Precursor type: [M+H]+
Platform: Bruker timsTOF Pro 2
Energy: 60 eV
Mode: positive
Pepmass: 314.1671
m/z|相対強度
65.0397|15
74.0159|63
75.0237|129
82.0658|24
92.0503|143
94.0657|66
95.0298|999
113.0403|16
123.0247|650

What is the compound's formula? C18H20FN3O
Molecular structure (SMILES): N(Cc1cccnc1)(CC1CCNC1)C(=O)c1ccc(F)cc1
Chemical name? 4-fluoro-N-[(pyridin-3-yl)methyl]-N-[(pyrrolidin-3-yl)methyl]benzamide
